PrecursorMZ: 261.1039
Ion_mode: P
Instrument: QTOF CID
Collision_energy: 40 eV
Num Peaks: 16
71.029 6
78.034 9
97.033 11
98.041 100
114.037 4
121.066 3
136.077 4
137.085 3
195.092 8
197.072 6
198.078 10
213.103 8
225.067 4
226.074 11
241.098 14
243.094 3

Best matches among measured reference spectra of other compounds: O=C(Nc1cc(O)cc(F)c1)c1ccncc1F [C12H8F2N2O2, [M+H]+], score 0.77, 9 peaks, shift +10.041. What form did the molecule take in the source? [M+H]+. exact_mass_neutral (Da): 260.0961. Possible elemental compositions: C8H19Cl2FN4 (-1.8 ppm), C14H13FN2O2 (+2.0 ppm), C9H13F5N2O (+7.0 ppm), C9H16N4O3S (+8.9 ppm); 23 CHNOPSFCl formulas within 10 ppm. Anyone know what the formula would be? C14H13FN2O2. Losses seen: FH (hydrogen fluoride) to 241.098. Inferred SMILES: Cc1ccc(NC(=O)c2ccncc2F)c(C)c1O. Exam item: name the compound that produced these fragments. 3-fluoro-N-(3-hydroxy-2,4-dimethylphenyl)pyridine-4-carboxamide.
